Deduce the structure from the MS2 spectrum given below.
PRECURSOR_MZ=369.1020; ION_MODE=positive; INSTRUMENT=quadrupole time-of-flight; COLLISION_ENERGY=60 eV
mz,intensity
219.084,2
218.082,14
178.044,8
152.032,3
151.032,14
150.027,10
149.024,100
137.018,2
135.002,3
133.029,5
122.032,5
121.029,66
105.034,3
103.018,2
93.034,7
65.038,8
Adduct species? [M+H]+
Composition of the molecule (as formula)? C18H16N4O3S
Can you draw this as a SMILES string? n1cnc(N2CCN(C(=O)c3cccc(C(=O)O)c3)CC2)c2ccsc12
Name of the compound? 3-(4-{thieno[2,3-d]pyrimidin-4-yl}piperazine-1-carbonyl)benzoic acid
